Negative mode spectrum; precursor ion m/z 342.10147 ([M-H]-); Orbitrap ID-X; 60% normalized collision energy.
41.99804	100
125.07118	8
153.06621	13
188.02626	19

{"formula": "C18H18ClN3O2", "smiles": "O=C(CNC(=O)c1cncc(-c2ccc(Cl)cc2)c1)NCC1CC1"}
